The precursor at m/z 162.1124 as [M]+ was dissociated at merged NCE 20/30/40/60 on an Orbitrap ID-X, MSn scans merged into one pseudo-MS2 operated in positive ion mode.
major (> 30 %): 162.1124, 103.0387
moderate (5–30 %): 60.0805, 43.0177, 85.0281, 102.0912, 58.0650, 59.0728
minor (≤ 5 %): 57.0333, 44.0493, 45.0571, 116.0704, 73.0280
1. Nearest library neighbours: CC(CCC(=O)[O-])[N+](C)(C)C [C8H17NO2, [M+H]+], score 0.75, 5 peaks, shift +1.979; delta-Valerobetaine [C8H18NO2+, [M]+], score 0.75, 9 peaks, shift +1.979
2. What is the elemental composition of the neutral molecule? C7H16NO3+
3. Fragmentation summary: 103.0387 C4H7O3+, 60.0805 C3H10N+, 43.0177 C2H3O+
4. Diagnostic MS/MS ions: 85.0281 = acylcarnitine marker, 60.0805 = protonated trimethylamine, 58.0650 = dimethyliminium
5. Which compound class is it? Organonitrogen compounds / Quaternary ammonium salts
6. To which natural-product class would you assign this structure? Fatty acids / Fatty esters / Fatty acyl carnitines
7. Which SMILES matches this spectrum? C[N+](C)(C)CC(O)CC(=O)O
8. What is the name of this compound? L-carnitine
